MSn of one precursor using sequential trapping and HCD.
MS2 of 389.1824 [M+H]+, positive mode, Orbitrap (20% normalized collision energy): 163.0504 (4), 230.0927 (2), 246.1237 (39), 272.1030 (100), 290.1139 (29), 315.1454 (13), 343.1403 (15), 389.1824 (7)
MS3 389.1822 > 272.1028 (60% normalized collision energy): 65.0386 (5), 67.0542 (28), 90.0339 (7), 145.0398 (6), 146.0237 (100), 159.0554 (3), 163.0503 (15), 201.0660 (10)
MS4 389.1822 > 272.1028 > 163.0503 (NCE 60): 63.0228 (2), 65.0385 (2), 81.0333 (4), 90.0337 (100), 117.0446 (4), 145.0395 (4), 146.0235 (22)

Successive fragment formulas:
C19H25N4O5+ -(C5H11NO2)-> C14H14N3O3+ -(C6H7NO)-> C8H7N2O2+
Determine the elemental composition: C19H24N4O5
Predicted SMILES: CCOC(=O)C(C)NC(=O)N1CCC(n2c(=O)[nH]c3ccccc3c2=O)CC1
Which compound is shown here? ethyl 2-(4-(2,4-dioxo-1,2-dihydroquinazolin-3(4H)-yl)piperidine-1-carboxamido)propanoate
